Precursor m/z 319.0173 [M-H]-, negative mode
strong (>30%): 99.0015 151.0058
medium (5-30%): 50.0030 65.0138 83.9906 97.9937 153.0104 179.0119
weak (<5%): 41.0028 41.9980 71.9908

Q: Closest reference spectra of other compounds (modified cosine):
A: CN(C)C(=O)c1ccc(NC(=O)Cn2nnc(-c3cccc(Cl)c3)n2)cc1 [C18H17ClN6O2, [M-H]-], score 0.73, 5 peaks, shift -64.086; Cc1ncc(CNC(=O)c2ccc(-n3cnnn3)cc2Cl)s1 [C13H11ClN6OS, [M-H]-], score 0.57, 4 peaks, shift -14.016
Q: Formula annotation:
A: C12H9ClN6OS
Q: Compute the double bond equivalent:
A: 11
Q: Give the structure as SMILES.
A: c1(Cl)ccc(-c2nnnn2CC(=O)Nc2nccs2)cc1
Q: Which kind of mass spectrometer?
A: Orbitrap ID-X
Q: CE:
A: NCE 60
